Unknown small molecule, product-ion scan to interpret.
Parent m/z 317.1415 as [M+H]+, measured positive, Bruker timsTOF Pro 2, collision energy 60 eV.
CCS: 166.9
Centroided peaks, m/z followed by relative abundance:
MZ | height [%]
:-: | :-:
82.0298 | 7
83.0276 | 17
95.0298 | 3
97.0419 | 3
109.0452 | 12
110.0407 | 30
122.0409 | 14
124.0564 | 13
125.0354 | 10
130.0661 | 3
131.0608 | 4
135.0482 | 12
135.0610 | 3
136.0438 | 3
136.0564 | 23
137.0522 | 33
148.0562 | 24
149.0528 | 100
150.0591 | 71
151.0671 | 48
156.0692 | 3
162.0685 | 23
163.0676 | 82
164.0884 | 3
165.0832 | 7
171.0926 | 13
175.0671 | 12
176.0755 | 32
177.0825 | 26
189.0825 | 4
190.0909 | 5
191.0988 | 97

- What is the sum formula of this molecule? C16H17FN4O2
- Annotated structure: n1nc(C)oc1CC(=O)N1CCN(C2CC2)c2ccc(F)cc21
- Which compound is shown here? 1-(4-cyclopropyl-7-fluoro-1,2,3,4-tetrahydroquinoxalin-1-yl)-2-(5-methyl-1,3,4-oxadiazol-2-yl)ethan-1-one
